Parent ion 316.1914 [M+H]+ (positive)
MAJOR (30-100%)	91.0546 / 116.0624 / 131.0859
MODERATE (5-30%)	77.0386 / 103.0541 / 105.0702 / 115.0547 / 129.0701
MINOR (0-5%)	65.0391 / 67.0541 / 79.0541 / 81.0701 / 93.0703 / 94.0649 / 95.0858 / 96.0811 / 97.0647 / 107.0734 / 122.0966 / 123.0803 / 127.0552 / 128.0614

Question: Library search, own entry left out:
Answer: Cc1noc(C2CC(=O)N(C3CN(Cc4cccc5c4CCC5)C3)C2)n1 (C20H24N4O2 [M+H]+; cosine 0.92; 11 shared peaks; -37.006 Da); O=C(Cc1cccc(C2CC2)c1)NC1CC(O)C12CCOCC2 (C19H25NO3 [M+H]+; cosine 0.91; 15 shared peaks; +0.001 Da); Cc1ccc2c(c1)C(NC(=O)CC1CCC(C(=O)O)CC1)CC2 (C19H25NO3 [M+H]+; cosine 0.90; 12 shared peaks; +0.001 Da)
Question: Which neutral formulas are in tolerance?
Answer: C16H26FNO4 (-1.5 ppm), C19H25NO3 (+2.2 ppm), C9H26FN7O2S (-3.6 ppm), C12H22FN7O2 (+7.1 ppm); 18 CHNOPSFCl formulas within 10 ppm
Question: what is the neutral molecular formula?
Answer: C19H25NO3
Question: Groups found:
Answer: amide, alcohol, benzene ring
Question: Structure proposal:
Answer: O=C(Cc1ccc2c(c1)CCC2)NC1CC(O)C12CCOCC2
Question: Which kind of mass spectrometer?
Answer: Bruker timsTOF Pro 2
Question: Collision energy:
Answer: 60 eV
Question: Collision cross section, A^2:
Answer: 176.5
